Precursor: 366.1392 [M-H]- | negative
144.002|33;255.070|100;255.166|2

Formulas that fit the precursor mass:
C18H23ClFN3O2 (+0.5 ppm), C11H23ClFN9S (-1.3 ppm), C15H23F2NO7 (+6.0 ppm), C15H21N5O6 (-7.4 ppm), C21H19F2N3O (-8.6 ppm); 74 CHNOPSFCl formulas within 10 ppm
Determine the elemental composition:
C18H23ClFN3O2
For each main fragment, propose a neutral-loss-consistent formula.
255.070 C12H13ClFN2O-; 144.002 C6H4ClFN-
What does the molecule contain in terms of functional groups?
amide; urea; benzene ring; piperidine; aryl fluoride; aryl chloride
Predicted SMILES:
O=C(Nc1ccc(F)c(Cl)c1)C1CCCN(C(=O)NC2CCCC2)C1
MS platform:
Bruker timsTOF Pro 2
CE:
stepped 20/40/60 eV
Collision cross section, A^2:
183.6
